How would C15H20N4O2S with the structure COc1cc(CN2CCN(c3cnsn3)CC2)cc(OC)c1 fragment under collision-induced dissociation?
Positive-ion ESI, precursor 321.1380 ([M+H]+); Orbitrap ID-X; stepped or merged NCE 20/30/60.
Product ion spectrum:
mass/charge,height,ion
77.0383,4,C6H5+
91.0540,17,C7H7+
95.0489,5,C6H7O+
108.0567,3,
121.0646,11,C8H9O+
151.0752,100,C9H11O2+
169.0542,5,C6H9N4S+
321.1376,40,C15H21N4O2S+
